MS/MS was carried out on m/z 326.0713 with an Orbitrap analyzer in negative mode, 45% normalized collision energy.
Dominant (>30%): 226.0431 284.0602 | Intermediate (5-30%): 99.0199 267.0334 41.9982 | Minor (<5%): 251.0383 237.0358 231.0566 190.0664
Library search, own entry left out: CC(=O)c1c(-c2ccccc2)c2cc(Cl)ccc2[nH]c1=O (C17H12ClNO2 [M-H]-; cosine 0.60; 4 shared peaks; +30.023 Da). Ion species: [M-H]-. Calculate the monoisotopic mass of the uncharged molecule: 327.0775. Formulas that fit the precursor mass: C8H16F3NO9 (+2.6 ppm), C15H10F5N3 (-2.8 ppm), C17H14ClN3O2 (+3.4 ppm), C11H16ClF2N3O4 (-3.6 ppm), C16H14N3O3P (+4.0 ppm); 35 CHNOPSFCl formulas within 5 ppm. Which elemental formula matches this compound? C17H14ClN3O2. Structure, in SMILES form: CC(=O)NNC(=O)c1[nH]c2ccc(Cl)cc2c1-c1ccccc1.
